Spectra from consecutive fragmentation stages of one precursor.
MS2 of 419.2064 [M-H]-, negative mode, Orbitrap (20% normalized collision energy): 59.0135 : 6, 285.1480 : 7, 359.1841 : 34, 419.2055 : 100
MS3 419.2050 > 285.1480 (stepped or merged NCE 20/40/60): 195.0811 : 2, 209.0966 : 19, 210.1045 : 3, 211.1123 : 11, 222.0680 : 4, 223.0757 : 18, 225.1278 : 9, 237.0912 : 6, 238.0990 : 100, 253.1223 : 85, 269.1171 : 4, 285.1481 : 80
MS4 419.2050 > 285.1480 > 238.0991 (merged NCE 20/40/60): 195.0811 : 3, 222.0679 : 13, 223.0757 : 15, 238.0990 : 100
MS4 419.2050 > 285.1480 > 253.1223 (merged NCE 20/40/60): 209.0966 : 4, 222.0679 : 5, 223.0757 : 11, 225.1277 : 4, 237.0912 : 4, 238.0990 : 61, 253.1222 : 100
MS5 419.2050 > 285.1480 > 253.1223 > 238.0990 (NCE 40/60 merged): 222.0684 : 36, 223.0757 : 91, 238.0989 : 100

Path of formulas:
C23H31O7- -(C5H10O4)-> C18H21O3- -(C2H7O)-> C16H14O2-
C23H31O7- -(C5H10O4)-> C18H21O3- -(CH4O)-> C17H17O2- -(CH3)-> C16H14O2-
Which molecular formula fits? C23H32O7. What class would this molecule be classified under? Lipids and lipid-like molecules > Prenol lipids > Diterpenoids. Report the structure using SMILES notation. COC(=O)C1(C)CCC(O)C2(C)c3c(O)cc(C(C)C)cc3C(O)C(OC(C)=O)C12. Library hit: Methyl 6-(acetyloxy)-1,7,11-trihydroxyabieta-8(14),9(11),12-trien-18-oate.
